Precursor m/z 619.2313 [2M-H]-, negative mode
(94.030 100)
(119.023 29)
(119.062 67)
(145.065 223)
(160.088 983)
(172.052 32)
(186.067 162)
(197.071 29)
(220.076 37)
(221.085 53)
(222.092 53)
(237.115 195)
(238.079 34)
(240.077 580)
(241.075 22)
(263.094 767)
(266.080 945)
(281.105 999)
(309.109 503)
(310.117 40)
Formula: C15H14N6O2
Precursor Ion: C30H27N12O4-
Fragments: 94.030 C5H4NO-
Name: 2-hydroxy-N-[4-methyl-3-(5-methyl-1H-1,2,3,4-tetrazol-1-yl)phenyl]pyridine-3-carboxamide
Smiles: n1nnn(-c2cc(NC(=O)c3cccnc3O)ccc2C)c1C
Instrument: Bruker timsTOF Pro 2
Collision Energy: 60 eV
Ccs: 260.2
